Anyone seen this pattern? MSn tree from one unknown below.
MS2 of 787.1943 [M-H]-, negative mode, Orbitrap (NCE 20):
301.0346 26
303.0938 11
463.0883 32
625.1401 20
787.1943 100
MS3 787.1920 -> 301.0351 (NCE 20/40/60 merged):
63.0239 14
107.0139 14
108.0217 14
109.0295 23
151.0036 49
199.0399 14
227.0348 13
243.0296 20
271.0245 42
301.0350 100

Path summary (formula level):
C33H39O22- -(C18H30O15)-> C15H9O7-
Best-fit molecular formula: C33H40O22. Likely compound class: Phenylpropanoids and polyketides > Flavonoids. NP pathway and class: Shikimates and Phenylpropanoids; Flavonoids. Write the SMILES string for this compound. O=c1c(OC2OC(CO)C(O)C(O)C2O)c(-c2ccc(O)c(O)c2)oc2cc(OC3OC(COC4OC(CO)C(O)C(O)C4O)C(O)C(O)C3O)cc(O)c12. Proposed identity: Quercetin 3-O-beta-D-glucose-7-O-beta-D-gentiobioside.
